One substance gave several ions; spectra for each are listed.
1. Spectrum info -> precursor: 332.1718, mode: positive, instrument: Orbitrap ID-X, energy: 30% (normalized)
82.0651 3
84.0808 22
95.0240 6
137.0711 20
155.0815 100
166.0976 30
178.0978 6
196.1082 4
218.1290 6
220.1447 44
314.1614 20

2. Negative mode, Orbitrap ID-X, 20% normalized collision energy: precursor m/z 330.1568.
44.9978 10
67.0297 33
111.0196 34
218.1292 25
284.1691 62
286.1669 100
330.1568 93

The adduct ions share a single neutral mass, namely 331.1645 from 332.1718 as [M+H]+; 331.1641 from 330.1568 as [M-H]-.
1. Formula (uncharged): C16H21N5O3
2. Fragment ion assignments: from the [M+H]+ precursor, 314.1614 C16H20N5O2+, 220.1447 C12H18N3O+, 166.0976 C8H12N3O+, 155.0815 C7H11N2O2+, 84.0808 C5H10N+
3. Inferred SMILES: CCCc1cc(C(=O)N2CCC(n3cc(C(=O)O)cn3)CC2)n[nH]1
